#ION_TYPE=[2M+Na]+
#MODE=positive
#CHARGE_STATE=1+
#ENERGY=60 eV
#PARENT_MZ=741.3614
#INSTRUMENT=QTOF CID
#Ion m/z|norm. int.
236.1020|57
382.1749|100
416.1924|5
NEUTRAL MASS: 359.1845
FORMULA: C19H25N3O4
FRAGMENTS: 382.1749 C19H25N3NaO4+, 236.1020 C11H14N3O3+
SMILES: Cc1c(C)ccc2c1OCC2NC(=O)CCCN1C(=O)NC(C)(C)C1=O
